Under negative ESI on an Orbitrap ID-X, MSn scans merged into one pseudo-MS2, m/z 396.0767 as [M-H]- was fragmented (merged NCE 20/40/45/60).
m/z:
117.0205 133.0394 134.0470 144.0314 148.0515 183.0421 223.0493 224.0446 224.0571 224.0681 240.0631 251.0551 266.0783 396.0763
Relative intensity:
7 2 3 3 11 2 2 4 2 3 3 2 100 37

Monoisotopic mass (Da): 397.0854
Possible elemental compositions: C15H19ClF3N3O2S (+0.3 ppm), C11H20F4N3O4PS (-2.1 ppm), C18H13ClFN7O (-3.6 ppm), C22H7N9 (+3.9 ppm); 95 CHNOPSFCl formulas within 5 ppm
Neutral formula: C18H13ClFN7O
Determine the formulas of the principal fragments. 266.0783 C12H8N7O-; 224.0681 C10H6N7-; 148.0515 C7H6N3O-; 117.0205 C5HN4-
How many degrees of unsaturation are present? 15
Connectivity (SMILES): Cc1nn(-c2ncnc3nc[nH]c23)c2c1C(c1ccc(F)cc1Cl)CC(=O)N2
Assigned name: TM-N1324
